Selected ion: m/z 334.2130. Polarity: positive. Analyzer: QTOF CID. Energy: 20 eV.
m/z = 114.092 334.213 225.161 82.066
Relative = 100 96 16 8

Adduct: [M+H]+
Candidate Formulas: C18H27N3O3 (+1.4 ppm), C13H28ClN7O (+4.0 ppm), C18H27F4N (-6.7 ppm); 17 CHNOPSFCl formulas within 10 ppm
Formula: C18H27N3O3
Groups: amide; methoxy; tertiary amine; pyridine; piperidine; pyrrolidine
Smiles: O=C(C1CC(OC)CN1C)N1CCC(Oc2cc(C)ccn2)CC1
